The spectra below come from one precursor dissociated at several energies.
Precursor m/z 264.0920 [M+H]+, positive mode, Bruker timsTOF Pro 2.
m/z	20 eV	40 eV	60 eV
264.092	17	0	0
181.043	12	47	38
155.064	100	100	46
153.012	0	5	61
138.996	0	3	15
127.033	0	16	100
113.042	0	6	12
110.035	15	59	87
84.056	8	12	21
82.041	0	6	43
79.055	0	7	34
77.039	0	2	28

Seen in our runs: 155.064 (C7H11N2S+) tops the low-energy scan, 127.033 (C5H7N2S+) tops the high-energy scan.
Fragments	181.043 C8H9N2OS+; 155.064 C7H11N2S+; 153.012 C6H5N2OS+; 138.996 C5H3N2OS+; 127.033 C5H7N2S+; 110.035 C4H4N3O+; 84.056 C3H6N3+; 82.041 C3H4N3+
Formula	C11H13N5OS
Smiles	s1c(NC(=O)Nc2ccn[nH]2)nc2c1CCCC2
